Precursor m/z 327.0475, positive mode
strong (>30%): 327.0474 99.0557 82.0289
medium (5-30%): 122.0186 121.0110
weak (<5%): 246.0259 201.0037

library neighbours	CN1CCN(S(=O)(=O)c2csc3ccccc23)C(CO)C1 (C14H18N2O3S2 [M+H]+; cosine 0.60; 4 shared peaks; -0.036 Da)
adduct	[M+H]+
candidate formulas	C13H14N2O4S2 (+2.2 ppm), C8H14F4N2O3S2 (+6.2 ppm), C7H10F4N2O8 (+8.9 ppm); 106 CHNOPSFCl formulas within 10 ppm
formula	C13H14N2O4S2
smiles	Cc1cc(NC(=O)CSc2ccc(S(C)(=O)=O)cc2)on1
instrument	Bruker timsTOF Pro 2
collision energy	20/40/60 eV combined
ccs	158.9
